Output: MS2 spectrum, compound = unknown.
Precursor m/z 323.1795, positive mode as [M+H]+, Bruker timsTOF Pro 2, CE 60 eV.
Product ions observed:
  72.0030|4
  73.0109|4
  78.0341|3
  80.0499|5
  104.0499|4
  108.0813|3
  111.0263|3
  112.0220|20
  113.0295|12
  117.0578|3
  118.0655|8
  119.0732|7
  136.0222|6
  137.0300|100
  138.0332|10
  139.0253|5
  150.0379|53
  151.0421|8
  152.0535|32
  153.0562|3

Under [M+H]+, neutral M equals 323.1795 - 1.0073 = 322.1722 Da.
Got 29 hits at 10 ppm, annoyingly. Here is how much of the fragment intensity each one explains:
C10H26N8S2 +0.1 ppm, 16%
C17H26N2O2S +2.2 ppm, 90%
C10H23FN8OS +7.0 ppm, 68%
C12H24F2N6S -9.0 ppm, 67%
C15H25F3N2S +9.8 ppm, 65%
Given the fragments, C17H26N2O2S is the most plausible formula (+2.2 ppm; RDBE 6).
Peak-by-peak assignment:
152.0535 C8H10NS+, loss of C9H17NO2
150.0379 C8H8NS+, loss of C9H19NO2
137.0300 C7H7NS+, loss of C10H20NO2
119.0732 C8H9N+, loss of C9H18NO2S
118.0655 C8H8N+, loss of C9H19NO2S
113.0295 C5H7NS+, loss of C12H20NO2
112.0220 C5H6NS+, loss of C12H21NO2
The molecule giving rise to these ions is Cc1csc(C(NC(=O)COC2CCCC(C)C2)C2CC2)n1 (C17H26N2O2S).
Similar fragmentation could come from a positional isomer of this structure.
